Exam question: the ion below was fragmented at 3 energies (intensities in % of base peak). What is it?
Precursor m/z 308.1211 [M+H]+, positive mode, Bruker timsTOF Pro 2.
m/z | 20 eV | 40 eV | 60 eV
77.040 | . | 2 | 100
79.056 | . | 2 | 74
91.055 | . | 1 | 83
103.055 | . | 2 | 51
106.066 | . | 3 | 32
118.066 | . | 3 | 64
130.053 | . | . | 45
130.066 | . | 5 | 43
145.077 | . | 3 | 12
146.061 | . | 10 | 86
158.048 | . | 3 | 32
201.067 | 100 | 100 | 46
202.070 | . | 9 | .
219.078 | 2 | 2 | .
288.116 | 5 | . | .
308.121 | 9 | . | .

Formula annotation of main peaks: 201.067 C11H9N2O2+, 158.048 C9H6N2O+, 118.066 C5H9FNO+. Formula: C15H15F2N3O2. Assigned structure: Cc1ccc(-n2[nH]c(C(=O)NC3CC3C(F)F)cc2=O)cc1.
